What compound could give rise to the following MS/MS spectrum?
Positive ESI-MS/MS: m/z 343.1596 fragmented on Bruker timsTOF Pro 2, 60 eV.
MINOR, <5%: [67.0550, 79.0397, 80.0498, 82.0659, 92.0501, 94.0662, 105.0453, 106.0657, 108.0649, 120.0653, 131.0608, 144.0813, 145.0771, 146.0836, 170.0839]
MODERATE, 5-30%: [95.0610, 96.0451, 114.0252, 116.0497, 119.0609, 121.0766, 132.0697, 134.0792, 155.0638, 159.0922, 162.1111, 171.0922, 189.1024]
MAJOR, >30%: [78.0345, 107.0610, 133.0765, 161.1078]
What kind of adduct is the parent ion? [M+H]+. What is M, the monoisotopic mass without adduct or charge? 342.1514. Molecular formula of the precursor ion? C18H23N4OS+. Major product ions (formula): 161.1078 C10H13N2+, 133.0765 C8H9N2+, 119.0609 C7H7N2+, 107.0610 C6H7N2+, 78.0345 C5H4N+. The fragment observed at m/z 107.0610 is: C6H7N2+. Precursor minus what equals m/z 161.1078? C8H10N2OS. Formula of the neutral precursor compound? C18H22N4OS. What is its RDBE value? 10. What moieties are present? amide, aniline nitrogen, pyridine, piperidine, thiazole. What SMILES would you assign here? Cc1csc(N(C(=O)C2CCCN(c3ccccn3)C2)C2CC2)n1.
